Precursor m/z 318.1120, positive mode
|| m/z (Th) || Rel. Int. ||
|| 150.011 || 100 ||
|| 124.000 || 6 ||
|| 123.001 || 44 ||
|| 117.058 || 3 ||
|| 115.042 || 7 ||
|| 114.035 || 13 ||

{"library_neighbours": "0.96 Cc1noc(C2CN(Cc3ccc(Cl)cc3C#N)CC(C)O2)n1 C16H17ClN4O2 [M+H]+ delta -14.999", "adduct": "[M+H]+", "neutral_mass": "317.1043", "formula": "C15H16ClN5O", "precursor_ion": "C15H17ClN5O+", "fragments": "150.011 C8H5ClN+, 123.001 C7H4Cl+, 117.058 C8H7N+, 115.042 C8H5N+, 114.035 C8H4N+", "smiles": "N#Cc1cc(Cl)ccc1CN1CCC(O)(Cn2ccnn2)C1", "name": "5-chloro-2-({3-hydroxy-3-[(1H-1,2,3-triazol-1-yl)methyl]pyrrolidin-1-yl}methyl)benzonitrile", "instrument": "Bruker timsTOF Pro 2", "collision_energy": "60 eV", "ccs": "170.5"}
